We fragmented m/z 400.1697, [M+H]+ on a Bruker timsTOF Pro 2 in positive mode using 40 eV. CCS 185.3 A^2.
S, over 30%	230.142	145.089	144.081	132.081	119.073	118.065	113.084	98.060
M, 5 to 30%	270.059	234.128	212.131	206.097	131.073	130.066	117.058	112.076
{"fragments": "230.142 C14H18N2O+; 145.089 C10H11N+; 144.081 C10H10N+; 132.081 C9H10N+; 119.073 C8H9N+; 118.065 C8H8N+; 113.084 C6H11NO+; 98.060 C5H8NO+", "formula": "C21H25N3O3S", "groups": "lactam; aniline nitrogen; sulfonamide; benzene ring", "smiles": "NS(=O)(=O)c1ccccc1CN1CC(CCN2CCCC2=O)c2ccccc21"}
